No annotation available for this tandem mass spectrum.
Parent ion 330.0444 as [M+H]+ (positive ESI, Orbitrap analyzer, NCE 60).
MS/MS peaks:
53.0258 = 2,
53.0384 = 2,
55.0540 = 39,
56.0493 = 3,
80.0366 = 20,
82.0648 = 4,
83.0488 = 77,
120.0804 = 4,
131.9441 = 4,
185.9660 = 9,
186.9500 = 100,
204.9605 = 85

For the [M+H]+ case the neutral comes to 330.0444 - 1.0073 = 329.0371 Da.
Elemental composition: C12H16BrN3O3, -1.2 ppm, RDBE 6.
Explaining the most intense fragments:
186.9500 C5H4BrN2O+, loss of C7H13NO2
185.9660 C5H5BrN3+, loss of C7H12O3
83.0488 C5H7O+, loss of C7H10BrN3O2
82.0648 C5H8N+, loss of C7H9BrN2O3
80.0366 C4H4N2+, loss of C8H13BrNO3
55.0540 C4H7+, loss of C8H10BrN3O3
Fragment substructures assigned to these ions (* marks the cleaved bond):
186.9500 *C(=O)c1nn(C)cc1Br
83.0488 *CC1(*)CCOC1
80.0366 *c1cn(C)nc1*
Match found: C12H16BrN3O3 / Cn1cc(Br)c(C(=O)N2CCOC3(CCOC3)C2)n1
